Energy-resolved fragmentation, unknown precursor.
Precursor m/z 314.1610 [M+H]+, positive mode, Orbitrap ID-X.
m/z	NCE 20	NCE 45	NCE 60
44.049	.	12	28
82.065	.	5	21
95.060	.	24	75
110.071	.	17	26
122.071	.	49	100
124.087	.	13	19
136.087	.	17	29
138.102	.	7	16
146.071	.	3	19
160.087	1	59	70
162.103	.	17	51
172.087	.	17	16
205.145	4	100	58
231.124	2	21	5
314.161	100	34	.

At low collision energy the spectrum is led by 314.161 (C16H20N5O2+); at high energy, 122.071 (C6H8N3+) takes over.
FRAGMENTS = 231.124 C12H15N4O+, 205.145 C11H17N4+, 172.087 C10H10N3+, 162.103 C9H12N3+, 160.087 C9H10N3+, 146.071 C8H8N3+, 138.102 C7H12N3+, 136.087 C7H10N3+
FORMULA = C16H19N5O2
SMILES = Cc1ccc(N2CC3CN(C(=O)c4cc(C)on4)CC3C2)nn1
